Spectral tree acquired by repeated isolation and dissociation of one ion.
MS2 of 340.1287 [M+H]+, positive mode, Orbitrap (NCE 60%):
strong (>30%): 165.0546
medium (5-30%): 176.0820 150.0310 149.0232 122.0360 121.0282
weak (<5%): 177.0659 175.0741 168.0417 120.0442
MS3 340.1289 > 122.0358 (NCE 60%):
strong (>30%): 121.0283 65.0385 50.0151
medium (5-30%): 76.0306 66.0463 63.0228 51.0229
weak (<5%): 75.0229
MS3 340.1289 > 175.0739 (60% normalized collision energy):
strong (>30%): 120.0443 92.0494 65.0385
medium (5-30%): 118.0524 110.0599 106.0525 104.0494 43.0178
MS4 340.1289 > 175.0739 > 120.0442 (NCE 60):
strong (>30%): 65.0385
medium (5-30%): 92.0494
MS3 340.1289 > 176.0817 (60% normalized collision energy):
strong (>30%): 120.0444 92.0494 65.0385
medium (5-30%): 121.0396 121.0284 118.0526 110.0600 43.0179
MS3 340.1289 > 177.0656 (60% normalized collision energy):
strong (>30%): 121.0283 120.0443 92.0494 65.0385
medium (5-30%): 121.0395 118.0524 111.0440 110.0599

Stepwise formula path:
C18H18N3O4+ -(C9H9O3)-> C9H9N3O+ -(C2H3N2)-> C7H6NO+
C18H18N3O4+ -(C9H8O3)-> C9H10N3O+
Which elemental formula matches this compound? C18H17N3O4. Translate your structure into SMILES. COc1cccc(C(=O)Nc2ccc(-c3nnc(C)o3)cc2)c1OC.
